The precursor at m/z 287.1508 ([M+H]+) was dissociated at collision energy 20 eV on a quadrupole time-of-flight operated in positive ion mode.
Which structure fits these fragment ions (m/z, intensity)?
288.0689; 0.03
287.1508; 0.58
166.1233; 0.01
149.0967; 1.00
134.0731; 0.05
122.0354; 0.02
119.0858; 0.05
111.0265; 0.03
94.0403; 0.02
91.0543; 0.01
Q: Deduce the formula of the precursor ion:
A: C15H19N4O2+
Q: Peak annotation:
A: 149.0967 C10H13O+; 134.0731 C7H8N3+; 119.0858 C9H11+
Q: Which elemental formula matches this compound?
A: C15H18N4O2
Q: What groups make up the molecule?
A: amide; methoxy; benzene ring
Q: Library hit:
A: 3-amino-N-[2-(2-methoxy-5-methylphenyl)ethyl]pyrazine-2-carboxamide
Q: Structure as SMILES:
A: COc1ccc(C)cc1CCNC(=O)c1nccnc1N
